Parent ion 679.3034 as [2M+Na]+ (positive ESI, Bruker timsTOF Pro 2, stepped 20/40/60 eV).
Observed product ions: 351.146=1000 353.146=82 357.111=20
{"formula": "C14H24N4O3S", "fragments": "351.146 C14H24N4NaO3S+"}
